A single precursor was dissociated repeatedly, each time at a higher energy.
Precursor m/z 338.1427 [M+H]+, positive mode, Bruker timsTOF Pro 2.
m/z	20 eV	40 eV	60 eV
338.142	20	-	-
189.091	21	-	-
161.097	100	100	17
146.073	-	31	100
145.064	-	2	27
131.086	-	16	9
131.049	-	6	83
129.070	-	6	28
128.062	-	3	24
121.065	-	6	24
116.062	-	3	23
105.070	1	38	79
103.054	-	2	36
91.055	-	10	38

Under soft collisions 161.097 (C11H13O+) leads; under hard collisions 146.073 (C10H10O+) leads.
Q: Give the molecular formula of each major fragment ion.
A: 189.091 C12H13O2+; 161.097 C11H13O+; 146.073 C10H10O+; 145.064 C10H9O+; 131.086 C10H11+; 131.049 C9H7O+; 129.070 C10H9+; 128.062 C10H8+
Q: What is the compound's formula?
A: C17H23NO4S
Q: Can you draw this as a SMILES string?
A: COc1cc(C2(C(=O)NCC3CCS(=O)(=O)C3)CC2)ccc1C
Q: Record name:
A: N-[(1,1-dioxo-1lambda6-thiolan-3-yl)methyl]-1-(3-methoxy-4-methylphenyl)cyclopropane-1-carboxamide
